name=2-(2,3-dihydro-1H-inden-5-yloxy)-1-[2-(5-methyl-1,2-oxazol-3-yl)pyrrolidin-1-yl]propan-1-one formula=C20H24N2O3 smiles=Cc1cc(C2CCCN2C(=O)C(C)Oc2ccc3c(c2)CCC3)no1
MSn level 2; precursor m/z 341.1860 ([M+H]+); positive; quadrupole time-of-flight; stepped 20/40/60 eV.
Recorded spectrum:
Abundant [over 30%]:
70.0648 [C4H8N+], 115.0545 [C9H7+], 117.0701 [C9H9+], 153.1026 [C8H13N2O+], 161.0964 [C11H13O+], 165.1026 [C9H13N2O+], 179.1183 [C10H15N2O+], 193.0973 [C10H13N2O2+], 341.1867 [C20H25N2O3+]
Less abundant [5 to 30%]:
91.0542 [C7H7+], 96.0807 [C6H10N+], 105.0699 [C8H9+], 122.0603 [C7H8NO+], 124.0742 [C7H10NO+], 133.0651 [C9H9O+], 133.1013 [C10H13+], 138.0912 [C8H12NO+], 143.0857 [C11H11+], 151.0866 [C8H11N2O+], 207.1131 [C11H15N2O2+]
